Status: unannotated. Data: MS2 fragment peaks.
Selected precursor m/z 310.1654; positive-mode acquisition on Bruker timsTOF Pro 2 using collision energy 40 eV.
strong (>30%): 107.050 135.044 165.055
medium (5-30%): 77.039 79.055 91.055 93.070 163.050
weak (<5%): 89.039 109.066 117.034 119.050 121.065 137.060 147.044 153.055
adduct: [M+H]+
formula: C16H23NO5
groups: carboxylic acid; methoxy; tertiary amine; benzene ring; morpholine
smiles: COCC1CN(Cc2cc(C(=O)O)ccc2OC)CC(C)O1
